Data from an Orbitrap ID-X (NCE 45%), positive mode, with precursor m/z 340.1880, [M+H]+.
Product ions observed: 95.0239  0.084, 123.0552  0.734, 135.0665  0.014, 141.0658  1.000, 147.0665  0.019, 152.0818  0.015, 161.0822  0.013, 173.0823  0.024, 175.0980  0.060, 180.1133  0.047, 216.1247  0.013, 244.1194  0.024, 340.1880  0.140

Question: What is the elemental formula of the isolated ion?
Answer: C17H22N7O+
Question: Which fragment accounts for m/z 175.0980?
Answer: C9H11N4+
Question: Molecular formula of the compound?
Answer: C17H21N7O
Question: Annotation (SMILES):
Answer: CCn1ccc(C(=O)N2CCCN(c3nnc4ccccn34)CC2)n1
